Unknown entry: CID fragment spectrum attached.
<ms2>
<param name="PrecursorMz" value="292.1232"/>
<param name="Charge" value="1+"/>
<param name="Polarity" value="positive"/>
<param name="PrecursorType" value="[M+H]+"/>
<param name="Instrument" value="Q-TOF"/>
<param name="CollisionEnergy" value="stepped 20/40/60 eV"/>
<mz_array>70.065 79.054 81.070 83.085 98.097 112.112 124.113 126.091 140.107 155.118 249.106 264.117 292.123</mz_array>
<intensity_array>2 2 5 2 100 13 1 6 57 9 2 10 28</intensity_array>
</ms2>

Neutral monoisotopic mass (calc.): 291.1154. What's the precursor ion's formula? C13H18N5OS+. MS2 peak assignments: 140.107 C8H14NO+; 112.112 C7H14N+; 98.097 C6H12N+. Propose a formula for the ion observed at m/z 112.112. C7H14N+. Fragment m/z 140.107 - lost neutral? C5H4N4S. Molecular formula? C13H17N5OS. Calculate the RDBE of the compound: 8. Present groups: amide; thiophene. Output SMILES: O=C(Cn1nnc(-c2cccs2)n1)N1CCCCCC1.
